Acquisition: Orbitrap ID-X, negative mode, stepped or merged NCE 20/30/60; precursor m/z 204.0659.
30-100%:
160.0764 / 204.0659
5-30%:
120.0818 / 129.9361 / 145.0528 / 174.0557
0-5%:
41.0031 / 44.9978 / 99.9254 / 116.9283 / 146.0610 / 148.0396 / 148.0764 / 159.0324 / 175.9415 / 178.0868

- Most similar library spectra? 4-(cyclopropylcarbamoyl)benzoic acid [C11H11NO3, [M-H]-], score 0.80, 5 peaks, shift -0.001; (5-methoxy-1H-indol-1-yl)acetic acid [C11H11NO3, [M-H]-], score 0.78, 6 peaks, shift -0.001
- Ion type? [M-H]-
- Formula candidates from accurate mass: C5H12N5O2P (+1.5 ppm), C9H13F2NS (-2.4 ppm), C6H11F4NO2 (+2.9 ppm), C11H11NO3 (-3.5 ppm); 5 CHNOPSFCl formulas within 5 ppm
- Best-fit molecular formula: C11H11NO3
- Losses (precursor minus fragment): CH2O (formaldehyde) to 174.0557, CO2 (carbon dioxide) to 160.0764
- Give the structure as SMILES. c12cc(C(=O)O)ccc1CCC(=O)N2C
